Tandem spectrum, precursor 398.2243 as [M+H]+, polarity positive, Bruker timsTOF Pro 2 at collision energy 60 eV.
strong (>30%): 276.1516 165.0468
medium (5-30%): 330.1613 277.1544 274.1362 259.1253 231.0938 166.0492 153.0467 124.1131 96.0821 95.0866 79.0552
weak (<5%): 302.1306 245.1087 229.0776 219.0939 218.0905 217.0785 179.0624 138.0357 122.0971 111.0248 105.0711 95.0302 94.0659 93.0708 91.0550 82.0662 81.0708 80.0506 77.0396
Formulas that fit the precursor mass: C23H28FN3O2 (+1.2 ppm), C15H32FN5O4S (+2.8 ppm), C23H31N3OS (-4.4 ppm); 55 CHNOPSFCl formulas within 10 ppm
Composition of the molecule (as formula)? C23H28FN3O2
What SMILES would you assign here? O=C(C1CC1C1CCC1)N1CCC2(CC1)CCN(c1nc3cc(F)ccc3o1)C2
Any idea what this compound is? rac-8-[(1R,2S)-2-cyclobutylcyclopropanecarbonyl]-2-(5-fluoro-1,3-benzoxazol-2-yl)-2,8-diazaspiro[4.5]decane
